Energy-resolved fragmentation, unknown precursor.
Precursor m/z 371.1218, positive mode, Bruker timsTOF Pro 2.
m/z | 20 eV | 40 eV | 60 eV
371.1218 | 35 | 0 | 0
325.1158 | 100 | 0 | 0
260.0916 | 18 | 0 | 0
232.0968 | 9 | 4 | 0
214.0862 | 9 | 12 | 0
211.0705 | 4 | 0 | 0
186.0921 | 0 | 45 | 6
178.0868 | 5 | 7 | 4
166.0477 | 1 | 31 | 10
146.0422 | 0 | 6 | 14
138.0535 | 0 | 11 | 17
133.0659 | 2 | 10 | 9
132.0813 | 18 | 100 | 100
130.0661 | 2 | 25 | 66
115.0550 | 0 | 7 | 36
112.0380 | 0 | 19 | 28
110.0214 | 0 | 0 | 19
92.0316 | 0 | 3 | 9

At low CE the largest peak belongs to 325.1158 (C16H16F3N2O2+); by high CE, 132.0813 (C9H10N+) is largest.
Adduct: [M+H]+
Formula: C17H17F3N2O4
Smiles: O=C(O)C1CN(C(=O)C2CC(=O)N(CC(F)(F)F)C2)Cc2ccccc21
